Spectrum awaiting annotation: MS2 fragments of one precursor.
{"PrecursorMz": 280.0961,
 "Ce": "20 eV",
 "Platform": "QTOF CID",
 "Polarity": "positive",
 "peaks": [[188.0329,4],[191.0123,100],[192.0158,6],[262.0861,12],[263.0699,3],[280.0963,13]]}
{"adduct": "[M+H]+", "formula": "C12H13F4NO2", "groups": "amide; alcohol; benzene ring; trifluoromethyl; aryl fluoride", "smiles": "OCC(CC)NC(=O)c1ccc(F)cc1C(F)(F)F"}
